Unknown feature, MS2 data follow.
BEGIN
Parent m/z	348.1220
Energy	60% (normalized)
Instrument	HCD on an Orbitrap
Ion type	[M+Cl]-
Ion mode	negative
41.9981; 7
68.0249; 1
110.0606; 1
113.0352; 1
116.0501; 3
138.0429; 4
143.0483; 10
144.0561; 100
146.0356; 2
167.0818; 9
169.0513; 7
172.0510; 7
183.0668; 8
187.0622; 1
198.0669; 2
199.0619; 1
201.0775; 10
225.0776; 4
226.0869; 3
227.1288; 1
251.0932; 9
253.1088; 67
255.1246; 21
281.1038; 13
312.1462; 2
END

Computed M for [M+Cl]-: 348.1220 - 34.9694 = 313.1526
5 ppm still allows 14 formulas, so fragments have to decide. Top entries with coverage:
C11H20ClN9 -1.3 ppm, 49%
C12H24FNO7 -3.5 ppm, 40%
C14H18F3N5 +3.7 ppm, 81%
C16H19N5O2 -4.1 ppm, 92%
C8H21ClFN9O -5.0 ppm, 43%
A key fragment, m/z 167.0818, matches C8H11N2O2- derived from C16H19N5O2 and has no counterpart in C14H18F3N5.
The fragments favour C16H19N5O2 (-4.1 ppm; RDBE 10).
Annotated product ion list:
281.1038 C15H13N4O2-, loss of CH6ClN
255.1246 C14H15N4O-, loss of C2H4ClNO
253.1088 C14H13N4O-, loss of C2H6ClNO
251.0932 C14H11N4O-, loss of C2H8ClNO
201.0775 C10H9N4O-, loss of C6H10ClNO
183.0668 C10H7N4-, loss of C6H12ClNO2
167.0818 C8H11N2O2-, loss of C8H8ClN3
144.0561 C8H6N3-, loss of C8H13ClN2O2
143.0483 C8H5N3-, loss of C8H14ClN2O2
Annotation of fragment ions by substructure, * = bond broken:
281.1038 *C(=O)C1CCCCN1C(=O)c1cccc(-c2ncn[nH]2)c1
255.1246 *C1CCCCN1C(=O)c1cccc(-c2ncn[nH]2)c1
253.1088 *C1CCCCN1C(=O)c1cccc(-c2ncn[nH]2)c1
201.0775 *CN(*)C(=O)c1cccc(-c2ncn[nH]2)c1
The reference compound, CNC(=O)C1CCCCN1C(=O)c1cccc(-c2ncn[nH]2)c1, has the formula C16H19N5O2.
